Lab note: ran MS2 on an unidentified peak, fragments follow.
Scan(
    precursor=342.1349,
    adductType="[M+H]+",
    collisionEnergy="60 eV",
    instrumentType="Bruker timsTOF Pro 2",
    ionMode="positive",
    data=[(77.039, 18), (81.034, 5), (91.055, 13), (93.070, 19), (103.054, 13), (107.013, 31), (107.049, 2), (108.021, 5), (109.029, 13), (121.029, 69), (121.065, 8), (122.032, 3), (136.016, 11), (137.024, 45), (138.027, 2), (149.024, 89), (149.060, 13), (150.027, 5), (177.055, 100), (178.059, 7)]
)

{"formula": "C19H19NO5", "smiles": "O=C(NCC(C(=O)O)c1ccccc1)c1ccc2c(c1)OCCCO2"}
